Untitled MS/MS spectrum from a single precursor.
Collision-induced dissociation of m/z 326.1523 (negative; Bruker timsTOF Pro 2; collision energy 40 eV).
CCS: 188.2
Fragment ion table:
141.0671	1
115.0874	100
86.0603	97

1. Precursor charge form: [M+HCOO]-
2. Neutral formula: C14H20FN3O2
3. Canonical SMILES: CC(C)(CNC(=O)NCCc1ccc(F)cc1)C(N)=O
